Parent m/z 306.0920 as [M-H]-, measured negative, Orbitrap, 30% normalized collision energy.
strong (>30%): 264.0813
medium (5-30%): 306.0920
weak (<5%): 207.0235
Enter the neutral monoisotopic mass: 307.0991. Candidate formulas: C14H17N3O3S (+0.7 ppm), C22H13NO (-1.4 ppm), C9H12F3N7O2 (-3.8 ppm), C9H17F4N3O2S (+4.9 ppm); 25 CHNOPSFCl formulas within 5 ppm. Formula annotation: C14H17N3O3S. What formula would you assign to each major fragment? 264.0813 C12H14N3O2S-; 207.0235 C9H7N2O2S-. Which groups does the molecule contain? ester, amide, methoxy, pyridine, thiophene. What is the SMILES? c12sccc1c(NCCCNC(C)=O)ncc2C(=O)OC.
